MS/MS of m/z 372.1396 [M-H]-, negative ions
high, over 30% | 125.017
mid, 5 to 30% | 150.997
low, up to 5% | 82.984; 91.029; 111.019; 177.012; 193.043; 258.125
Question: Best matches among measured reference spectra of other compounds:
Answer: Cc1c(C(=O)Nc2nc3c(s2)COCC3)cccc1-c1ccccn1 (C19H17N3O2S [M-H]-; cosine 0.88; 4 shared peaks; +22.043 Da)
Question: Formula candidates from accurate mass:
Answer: C19H23N3O3S (+2.3 ppm), C15H22F2N5O2P (-2.8 ppm), C16H21F2N3O5 (+5.2 ppm); 86 CHNOPSFCl formulas within 10 ppm
Question: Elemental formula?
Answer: C19H23N3O3S
Question: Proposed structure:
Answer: C1CN(Cc2ccccc2)CC(CC(=O)Nc2nc3c(s2)COCC3)O1
Question: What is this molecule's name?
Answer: 2-(4-benzylmorpholin-2-yl)-N-{4H,6H,7H-pyrano[4,3-d][1,3]thiazol-2-yl}acetamide
Question: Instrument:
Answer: Bruker timsTOF Pro 2
Question: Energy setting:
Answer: 60 eV
Question: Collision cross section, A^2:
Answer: 194.5
